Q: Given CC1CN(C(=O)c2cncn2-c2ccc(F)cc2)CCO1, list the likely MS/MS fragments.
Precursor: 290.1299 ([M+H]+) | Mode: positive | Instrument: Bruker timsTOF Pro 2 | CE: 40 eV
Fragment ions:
1) 70.0289[25.7]
2) 134.0405[25.9]
3) 135.0538[17.8]
4) 136.0567[12.0]
5) 161.0519[11.5]
6) 163.0672[15.7]
7) 189.0468[100.0]
8) 290.1302[64.4]
CCS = 166.2
